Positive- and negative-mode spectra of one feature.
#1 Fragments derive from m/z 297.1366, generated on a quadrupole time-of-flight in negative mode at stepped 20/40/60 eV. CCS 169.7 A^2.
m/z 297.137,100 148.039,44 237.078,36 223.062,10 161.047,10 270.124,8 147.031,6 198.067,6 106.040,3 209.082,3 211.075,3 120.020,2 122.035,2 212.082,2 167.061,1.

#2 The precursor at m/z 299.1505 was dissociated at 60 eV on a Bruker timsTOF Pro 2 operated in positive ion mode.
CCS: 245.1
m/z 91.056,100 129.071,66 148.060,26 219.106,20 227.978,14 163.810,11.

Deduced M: 298.1439 from 297.1366 as [M-H]-; 298.1432 from 299.1505 as [M+H]+.
formula	C16H18N4O2
fragments	from the [M+H]+ precursor, 129.071 C10H9+; 91.056 C7H7+
smiles	Cc1noc2ncnc(NC(CCCO)c3ccccc3)c12
